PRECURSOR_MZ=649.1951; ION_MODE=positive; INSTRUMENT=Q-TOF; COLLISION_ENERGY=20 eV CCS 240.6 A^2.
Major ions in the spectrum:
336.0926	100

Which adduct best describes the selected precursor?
[2M+Na]+
Empirical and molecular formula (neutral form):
C17H13F2N3O
